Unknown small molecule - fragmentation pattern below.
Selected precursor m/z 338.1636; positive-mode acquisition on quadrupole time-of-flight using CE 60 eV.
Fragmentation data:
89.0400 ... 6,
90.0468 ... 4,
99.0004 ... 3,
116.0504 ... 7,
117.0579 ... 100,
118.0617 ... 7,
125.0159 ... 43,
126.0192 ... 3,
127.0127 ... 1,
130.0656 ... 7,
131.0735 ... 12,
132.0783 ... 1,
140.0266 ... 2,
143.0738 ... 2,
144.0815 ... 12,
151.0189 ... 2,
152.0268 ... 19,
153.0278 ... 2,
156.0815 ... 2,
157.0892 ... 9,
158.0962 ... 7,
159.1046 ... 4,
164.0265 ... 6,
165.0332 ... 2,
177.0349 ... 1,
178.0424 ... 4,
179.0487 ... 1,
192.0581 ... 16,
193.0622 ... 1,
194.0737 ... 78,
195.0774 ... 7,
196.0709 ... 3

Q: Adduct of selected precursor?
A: [M+H]+
Q: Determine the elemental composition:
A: C17H24ClN3O2
Q: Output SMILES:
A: COC1CC(C(N)=O)N(Cc2c(Cl)cccc2N2CCCC2)C1
Q: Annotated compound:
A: (2S,4S)-1-{[2-chloro-6-(pyrrolidin-1-yl)phenyl]methyl}-4-methoxypyrrolidine-2-carboxamide
